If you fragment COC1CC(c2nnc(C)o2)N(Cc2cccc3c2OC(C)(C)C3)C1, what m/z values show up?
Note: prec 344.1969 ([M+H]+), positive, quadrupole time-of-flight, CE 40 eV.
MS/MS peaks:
- intense: 161.0969 [C11H13O+]
- moderate: 119.0497 [C8H7O+]
- faint: 91.0551 [C7H7+]
Ion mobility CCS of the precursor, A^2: 179.8
